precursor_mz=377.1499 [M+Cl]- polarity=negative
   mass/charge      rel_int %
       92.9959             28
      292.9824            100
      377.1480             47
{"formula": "C17H22N6O2", "smiles": "Cc1nc2n(n1)CC(NC(=O)N1CCC(Oc3ccncc3)C1)CC2", "instrument": "Orbitrap ID-X, MSn scans merged into one pseudo-MS2", "collision_energy": "merged NCE 15/20/40/60"}
